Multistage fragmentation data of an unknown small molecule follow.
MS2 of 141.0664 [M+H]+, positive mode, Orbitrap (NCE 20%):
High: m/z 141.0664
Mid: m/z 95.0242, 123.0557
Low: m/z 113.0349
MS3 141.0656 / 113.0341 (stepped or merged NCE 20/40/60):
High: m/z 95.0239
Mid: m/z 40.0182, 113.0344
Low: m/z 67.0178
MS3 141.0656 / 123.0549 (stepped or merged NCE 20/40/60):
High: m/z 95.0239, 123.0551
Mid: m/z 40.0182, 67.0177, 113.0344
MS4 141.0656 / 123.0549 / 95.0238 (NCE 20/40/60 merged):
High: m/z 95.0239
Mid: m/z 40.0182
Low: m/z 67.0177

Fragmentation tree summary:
C6H9N2O2+, minus C2H4 gives C4H5N2O2+
C6H9N2O2+, minus H2O gives C6H7N2O+, minus C2H4 gives C4H3N2O+
{"formula": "C6H8N2O2", "name": "1-Ethyl-1H-pyrazole-3-carboxylic acid", "smiles": "CCn1ccc(C(=O)O)n1"}
